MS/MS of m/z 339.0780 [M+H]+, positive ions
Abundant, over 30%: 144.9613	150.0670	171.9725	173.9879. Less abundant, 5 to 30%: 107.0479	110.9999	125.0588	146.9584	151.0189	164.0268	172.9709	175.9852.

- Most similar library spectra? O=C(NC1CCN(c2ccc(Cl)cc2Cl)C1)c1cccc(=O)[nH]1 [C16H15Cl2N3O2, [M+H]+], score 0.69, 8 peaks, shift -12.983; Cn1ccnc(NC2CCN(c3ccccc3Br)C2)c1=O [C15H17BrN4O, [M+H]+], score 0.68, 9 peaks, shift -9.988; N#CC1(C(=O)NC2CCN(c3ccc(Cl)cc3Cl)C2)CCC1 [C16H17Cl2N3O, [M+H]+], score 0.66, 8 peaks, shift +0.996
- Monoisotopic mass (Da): 338.0701
- Assigned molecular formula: C15H16Cl2N4O
- Assigned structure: Cn1ccnc(NC2CCN(c3ccc(Cl)cc3Cl)C2)c1=O
- Instrument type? Bruker timsTOF Pro 2
- Which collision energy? 60 eV
- CCS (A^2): 172.8
